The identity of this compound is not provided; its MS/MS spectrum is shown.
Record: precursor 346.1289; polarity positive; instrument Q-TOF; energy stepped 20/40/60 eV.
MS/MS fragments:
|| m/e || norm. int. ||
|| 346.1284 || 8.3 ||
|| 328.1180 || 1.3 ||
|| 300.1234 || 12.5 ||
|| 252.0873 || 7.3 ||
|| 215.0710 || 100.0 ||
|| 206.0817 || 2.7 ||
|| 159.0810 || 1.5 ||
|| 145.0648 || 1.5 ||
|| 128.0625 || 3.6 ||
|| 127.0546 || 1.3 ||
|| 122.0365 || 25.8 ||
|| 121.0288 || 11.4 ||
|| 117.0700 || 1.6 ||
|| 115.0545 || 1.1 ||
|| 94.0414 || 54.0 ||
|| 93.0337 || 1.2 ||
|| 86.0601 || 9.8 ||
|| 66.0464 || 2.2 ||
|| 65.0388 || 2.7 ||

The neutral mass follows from [M+H]+ as 346.1289 - 1.0073 = 345.1216 Da.
66 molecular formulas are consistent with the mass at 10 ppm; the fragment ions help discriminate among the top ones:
C11H19N7O4S -0.9 ppm, 100%
C18H19NO6 +1.1 ppm, 100%
C12H20N5O5P +4.1 ppm, 100%
Rather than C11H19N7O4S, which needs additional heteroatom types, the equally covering C18H19NO6 is selected (+1.1 ppm, RDBE 10).
Explaining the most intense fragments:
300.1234 C17H18NO4+, loss of formic acid (or H2O + CO) (CH2O2)
215.0710 C13H11O3+, loss of C5H9NO3
122.0365 C7H6O2+, loss of C11H14NO4
121.0288 C7H5O2+, loss of C11H15NO4
94.0414 C6H6O+, loss of C12H14NO5
Proposed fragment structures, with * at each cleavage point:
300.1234 *C1COCCN1C(=O)c1cc(COc2ccccc2)c(C)o1
215.0710 *C(=O)c1cc(COc2ccccc2)c(C)o1
122.0365 *Cc1cc(C(*)=O)oc1C
121.0288 *Cc1cc(C(*)=O)oc1C
Answer: C18H19NO6, Cc1oc(C(=O)N2CCOCC2C(=O)O)cc1COc1ccccc1
